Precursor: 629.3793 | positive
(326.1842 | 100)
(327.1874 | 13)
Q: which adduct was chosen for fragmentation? [2M+Na]+. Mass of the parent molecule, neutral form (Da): 303.1947. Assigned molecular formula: C17H25N3O2. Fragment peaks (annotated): 326.1842 C17H25N3NaO2+. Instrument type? Bruker timsTOF Pro 2. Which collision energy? 20 eV. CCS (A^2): 261.4.
